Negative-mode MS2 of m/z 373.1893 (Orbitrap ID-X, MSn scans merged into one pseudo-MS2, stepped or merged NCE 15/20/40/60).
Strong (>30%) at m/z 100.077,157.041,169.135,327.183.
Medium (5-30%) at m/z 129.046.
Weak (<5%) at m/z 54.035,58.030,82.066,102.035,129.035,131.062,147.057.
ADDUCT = [M+HCOO]-
FORMULA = C18H24N4O2
SMILES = C(=O)(Cc1ccc2cn[nH]c2c1)N1CCCC(C(=O)NCCC)C1
